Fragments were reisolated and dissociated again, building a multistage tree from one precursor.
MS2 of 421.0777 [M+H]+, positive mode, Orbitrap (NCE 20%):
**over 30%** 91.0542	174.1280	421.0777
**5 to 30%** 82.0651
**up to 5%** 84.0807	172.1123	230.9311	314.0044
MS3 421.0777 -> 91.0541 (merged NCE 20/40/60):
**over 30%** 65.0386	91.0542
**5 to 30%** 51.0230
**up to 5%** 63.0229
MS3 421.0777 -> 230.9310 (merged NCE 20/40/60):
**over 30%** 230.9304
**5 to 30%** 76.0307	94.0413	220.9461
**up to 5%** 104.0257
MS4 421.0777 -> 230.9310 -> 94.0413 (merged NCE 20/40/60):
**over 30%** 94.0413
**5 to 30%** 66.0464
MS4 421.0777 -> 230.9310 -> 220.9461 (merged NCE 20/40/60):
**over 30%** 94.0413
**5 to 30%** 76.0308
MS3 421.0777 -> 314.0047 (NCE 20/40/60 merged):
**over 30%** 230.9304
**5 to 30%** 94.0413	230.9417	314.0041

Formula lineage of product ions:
C19H22IN2O+ -(C12H15IN2O)-> C7H7+
C19H22IN2O+ -(C12H18N2)-> C7H4IO+
C19H22IN2O+ -(C7H9N)-> C12H13INO+
Q: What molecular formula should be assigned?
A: C19H21IN2O
Q: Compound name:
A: 4-IBP
Q: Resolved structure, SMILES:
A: O=C(NC1CCN(Cc2ccccc2)CC1)c1ccc(I)cc1
